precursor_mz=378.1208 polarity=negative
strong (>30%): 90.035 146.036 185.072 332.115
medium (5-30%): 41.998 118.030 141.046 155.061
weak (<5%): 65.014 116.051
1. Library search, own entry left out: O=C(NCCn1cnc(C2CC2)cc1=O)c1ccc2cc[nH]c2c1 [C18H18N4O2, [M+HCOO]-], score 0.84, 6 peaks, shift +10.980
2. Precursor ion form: [M+HCOO]-
3. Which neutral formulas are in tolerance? C18H15N5O2 (+0.1 ppm), C10H16F5N5O2 (+0.5 ppm), C11H25Cl2N3O4 (+1.2 ppm); 28 CHNOPSFCl formulas within 5 ppm
4. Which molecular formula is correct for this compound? C18H15N5O2
5. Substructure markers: 41.998 = cyanate
6. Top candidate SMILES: O=C(NCCn1nnc2ccccc2c1=O)c1c[nH]c2ccccc12
7. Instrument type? Orbitrap ID-X, MSn scans merged into one pseudo-MS2
8. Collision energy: stepped or merged NCE 15/20/40/60
